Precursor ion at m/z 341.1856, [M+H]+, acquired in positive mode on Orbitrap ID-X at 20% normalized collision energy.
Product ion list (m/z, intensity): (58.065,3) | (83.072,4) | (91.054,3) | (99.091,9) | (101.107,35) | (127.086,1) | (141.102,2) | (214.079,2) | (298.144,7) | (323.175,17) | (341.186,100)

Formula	C20H24N2O3
Smiles	O=C(COc1ccc(OCc2ccccc2)cc1)N1CCCNCC1
